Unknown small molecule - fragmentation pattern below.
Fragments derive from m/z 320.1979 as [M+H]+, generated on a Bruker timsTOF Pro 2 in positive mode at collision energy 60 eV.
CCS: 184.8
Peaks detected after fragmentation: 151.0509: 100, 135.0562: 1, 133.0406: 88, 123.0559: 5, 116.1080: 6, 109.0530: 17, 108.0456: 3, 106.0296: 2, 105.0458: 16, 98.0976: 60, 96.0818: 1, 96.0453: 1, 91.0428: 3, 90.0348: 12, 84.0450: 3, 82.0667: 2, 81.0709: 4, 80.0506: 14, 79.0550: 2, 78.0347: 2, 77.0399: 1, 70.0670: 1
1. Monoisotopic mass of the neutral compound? 319.1896
2. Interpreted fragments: 151.0509 C7H7N2O2+; 133.0406 C7H5N2O+; 98.0976 C6H12N+
3. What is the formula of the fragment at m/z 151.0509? C7H7N2O2+
4. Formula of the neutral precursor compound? C17H25N3O3
5. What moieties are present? urea; pyridine; morpholine
6. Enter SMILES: CC1CN(C(=O)NCc2ccnc(OCC3CC3)c2)CC(C)O1
